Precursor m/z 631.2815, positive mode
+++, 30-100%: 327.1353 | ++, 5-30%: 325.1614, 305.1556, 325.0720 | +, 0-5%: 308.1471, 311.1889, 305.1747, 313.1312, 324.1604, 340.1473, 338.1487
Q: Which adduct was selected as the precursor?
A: [2M+Na]+
Q: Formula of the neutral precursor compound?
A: C13H24N2O4S
Q: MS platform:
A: Bruker timsTOF Pro 2
Q: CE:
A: 20 eV
Q: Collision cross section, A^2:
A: 244.2
